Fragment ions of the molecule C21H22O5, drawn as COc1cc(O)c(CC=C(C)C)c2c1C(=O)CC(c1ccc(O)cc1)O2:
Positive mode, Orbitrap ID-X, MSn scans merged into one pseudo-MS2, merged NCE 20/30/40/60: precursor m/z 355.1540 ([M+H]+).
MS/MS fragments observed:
# +++ (above 30% of base peak)
355.1541 [C21H23O5+], 299.0917 [C17H15O5+], 179.0339 [C9H7O4+]
# ++ (5-30%)
235.0967 [C13H15O4+], 197.0446, 113.0232, 108.0205 [C6H4O2+], 107.0490 [C7H7O+], 95.0490 [C6H7O+], 92.9970, 65.0385 [C5H5+], 52.0307 [C4H4+]
